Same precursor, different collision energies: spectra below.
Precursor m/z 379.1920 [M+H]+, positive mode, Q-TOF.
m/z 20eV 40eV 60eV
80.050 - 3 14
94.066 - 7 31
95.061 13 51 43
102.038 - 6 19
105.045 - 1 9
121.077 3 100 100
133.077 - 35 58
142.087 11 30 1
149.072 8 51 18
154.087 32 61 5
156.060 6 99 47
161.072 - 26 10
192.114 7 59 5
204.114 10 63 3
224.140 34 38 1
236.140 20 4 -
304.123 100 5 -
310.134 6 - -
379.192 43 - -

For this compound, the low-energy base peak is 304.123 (C14H18N5OS+) and the high-energy base peak is 121.077 (C7H9N2+).
1. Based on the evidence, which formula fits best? C17H26N6O2S
2. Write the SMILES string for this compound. COCCN1C(=O)CC(CNc2nc(C(C)C)ns2)C1c1cnn(C)c1
